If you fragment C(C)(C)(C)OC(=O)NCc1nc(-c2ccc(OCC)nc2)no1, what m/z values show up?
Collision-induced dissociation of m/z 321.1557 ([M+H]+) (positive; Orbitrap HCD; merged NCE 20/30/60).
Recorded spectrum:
121.0394  67, 164.0453  3 <C7H6N3O2+>, 193.0720  48 <C8H9N4O2+>, 219.0514  4 <C9H7N4O3+>, 221.1035  3 <C10H13N4O2+>, 237.0620  56 <C9H9N4O4+>, 265.0934  100 <C11H13N4O4+>, 321.1561  28 <C15H21N4O4+>
